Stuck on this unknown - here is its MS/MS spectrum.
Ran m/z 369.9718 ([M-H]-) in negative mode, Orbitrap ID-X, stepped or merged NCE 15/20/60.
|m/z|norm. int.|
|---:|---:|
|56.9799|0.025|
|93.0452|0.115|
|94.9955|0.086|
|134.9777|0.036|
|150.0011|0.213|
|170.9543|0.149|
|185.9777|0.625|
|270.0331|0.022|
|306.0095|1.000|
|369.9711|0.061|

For [M-H]- the neutral molecule weighs 369.9718 + 1.0073 = 370.9791.
Taking C13H10ClN3O4S2 from the 70 candidates at 5 ppm (-2.8 ppm error, RDBE 10).
Subformula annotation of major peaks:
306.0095 C13H9ClN3O2S-, loss of sulfur dioxide (O2S)
185.9777 C7H5ClNOS-, loss of C6H4N2O3S
150.0011 C7H4NOS-, loss of C6H5ClN2O3S
93.0452 C5H5N2-, loss of C8H4ClNO4S2
Fragment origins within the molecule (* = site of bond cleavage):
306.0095 *c1cc(Cl)sc1C(O)=C(C(=O)Nc1ccccn1)N(*)C
93.0452 *Nc1ccccn1
Class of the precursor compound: Carboxylic acids and derivatives / Amino acids, peptides, and analogues
Everything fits Lornoxicam, C13H10ClN3O4S2, SMILES CN1C(C(=O)Nc2ccccn2)=C(O)c2sc(Cl)cc2S1(=O)=O.
